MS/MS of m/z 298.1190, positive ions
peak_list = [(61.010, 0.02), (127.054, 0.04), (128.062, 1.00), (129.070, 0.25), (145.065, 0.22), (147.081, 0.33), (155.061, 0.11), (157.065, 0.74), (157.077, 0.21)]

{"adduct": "[M+H]+", "formula": "C16H15N3O3", "rdbe": "11", "smiles": "COC(=O)c1[nH]ncc1NC(=O)c1ccc2c(c1)CCC=C2", "instrument": "Orbitrap ID-X", "collision_energy": "NCE 60"}
